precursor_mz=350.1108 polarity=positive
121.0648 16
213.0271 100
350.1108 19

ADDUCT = [M+H]+
CANDIDATE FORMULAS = C17H14F3N3O2 (-0.8 ppm), C10H23NO10S (-2.1 ppm), C13H23Cl2F2NO3 (+3.5 ppm); 46 CHNOPSFCl formulas within 5 ppm
FORMULA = C17H14F3N3O2
FRAGMENTS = 213.0271 C9H4F3N2O+, 121.0648 C8H9O+
SMILES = O=C(NCCc1ccc(O)cc1)c1ccc2nc(C(F)(F)F)[nH]c2c1
INSTRUMENT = Orbitrap ID-X
COLLISION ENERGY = 20% (normalized)
